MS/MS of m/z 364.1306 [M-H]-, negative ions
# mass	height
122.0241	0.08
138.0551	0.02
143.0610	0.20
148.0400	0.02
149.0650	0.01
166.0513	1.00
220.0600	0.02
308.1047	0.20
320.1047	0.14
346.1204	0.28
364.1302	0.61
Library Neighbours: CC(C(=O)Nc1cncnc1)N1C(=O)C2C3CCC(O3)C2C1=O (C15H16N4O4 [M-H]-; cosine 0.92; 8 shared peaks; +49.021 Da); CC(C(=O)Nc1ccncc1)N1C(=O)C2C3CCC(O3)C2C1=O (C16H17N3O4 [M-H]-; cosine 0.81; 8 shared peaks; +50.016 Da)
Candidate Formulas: C20H19N3O4 (+0.9 ppm), C14H25Cl2N5O2 (-1.8 ppm), C16H23F3NO3P (+3.0 ppm), C10H20FN9O3S (-4.1 ppm), C15H17F2N7O2 (-9.0 ppm); 88 CHNOPSFCl formulas within 10 ppm
Formula: C20H19N3O4
Smiles: C(C)(C(=O)Nc1ccc2ccccc2n1)N1C(=O)C2C3CCC(O3)C2C1=O
Instrument: Bruker timsTOF Pro 2
Collision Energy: stepped 20/40/60 eV
Ccs: 188.3
